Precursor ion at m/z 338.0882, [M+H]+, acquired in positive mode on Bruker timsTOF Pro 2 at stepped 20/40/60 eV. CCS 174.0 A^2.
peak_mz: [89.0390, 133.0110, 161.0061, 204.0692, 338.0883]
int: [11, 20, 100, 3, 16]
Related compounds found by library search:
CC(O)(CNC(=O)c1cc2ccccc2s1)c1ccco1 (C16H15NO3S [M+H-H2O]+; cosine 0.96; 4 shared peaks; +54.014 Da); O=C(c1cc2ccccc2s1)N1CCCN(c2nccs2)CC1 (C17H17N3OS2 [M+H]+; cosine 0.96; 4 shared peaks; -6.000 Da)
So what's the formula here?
C16H19NO3S2
Q: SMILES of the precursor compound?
CS(=O)(=O)C1CCCN(C(=O)c2cc3ccccc3s2)CC1
What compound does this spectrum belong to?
1-(1-benzothiophene-2-carbonyl)-4-methanesulfonylazepane
